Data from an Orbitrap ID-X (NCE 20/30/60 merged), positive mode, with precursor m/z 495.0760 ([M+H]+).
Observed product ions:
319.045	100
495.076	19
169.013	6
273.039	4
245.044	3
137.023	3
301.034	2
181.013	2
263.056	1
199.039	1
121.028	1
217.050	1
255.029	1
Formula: C21H18O14
Smiles: O=C(O)C1OC(Oc2c(O)cc(O)c3c(=O)c(O)c(-c4ccc(O)c(O)c4)oc23)C(O)C(O)C1O
Name: Hibifolin
Main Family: Malvaceae
